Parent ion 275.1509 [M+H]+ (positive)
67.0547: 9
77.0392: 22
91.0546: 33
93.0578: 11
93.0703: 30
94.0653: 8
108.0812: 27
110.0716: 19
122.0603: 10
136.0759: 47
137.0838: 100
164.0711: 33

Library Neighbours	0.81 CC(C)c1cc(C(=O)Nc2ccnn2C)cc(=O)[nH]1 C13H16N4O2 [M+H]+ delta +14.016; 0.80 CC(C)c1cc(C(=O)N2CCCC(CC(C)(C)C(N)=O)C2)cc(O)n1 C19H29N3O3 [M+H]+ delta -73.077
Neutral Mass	274.1430
Formula	C14H18N4O2
Precursor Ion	C14H19N4O2+
Fragments	164.0711 C9H10NO2+; 136.0759 C8H10NO+; 122.0603 C7H8NO+; 110.0716 C5H8N3+; 108.0812 C7H10N+; 94.0653 C6H8N+; 93.0578 C6H7N+
Groups	amide, pyridine, pyrazole
Smiles	CC(C)c1cc(C(=O)N(C)c2cnn(C)c2)cc(O)n1
Instrument	Bruker timsTOF Pro 2
Collision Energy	40 eV
Ccs	167.1
